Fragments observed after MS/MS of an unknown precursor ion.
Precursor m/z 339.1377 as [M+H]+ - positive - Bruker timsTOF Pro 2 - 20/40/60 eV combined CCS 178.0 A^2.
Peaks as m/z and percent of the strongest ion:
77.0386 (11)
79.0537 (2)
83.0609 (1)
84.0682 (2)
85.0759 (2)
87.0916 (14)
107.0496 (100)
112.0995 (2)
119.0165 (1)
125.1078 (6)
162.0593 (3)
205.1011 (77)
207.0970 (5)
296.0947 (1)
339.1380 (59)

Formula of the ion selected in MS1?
C16H23N2O4S+
Exercise: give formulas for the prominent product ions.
162.0593 C6H12NO2S+, 125.1078 C7H13N2+, 107.0496 C7H7O+, 87.0916 C4H11N2+, 77.0386 C6H5+
What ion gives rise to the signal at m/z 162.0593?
C6H12NO2S+
Which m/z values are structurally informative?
107.0496 = hydroxybenzyl; 77.0386 = phenyl
Which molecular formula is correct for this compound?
C16H22N2O4S
Which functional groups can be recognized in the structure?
amide, sulfone, phenol, tertiary amine, benzene ring, piperazine
Name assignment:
3-{4-[2-(4-hydroxyphenyl)acetyl]piperazin-1-yl}-1lambda6-thiolane-1,1-dione
2D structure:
O=C(Cc1ccc(O)cc1)N1CCN(C2CCS(=O)(=O)C2)CC1
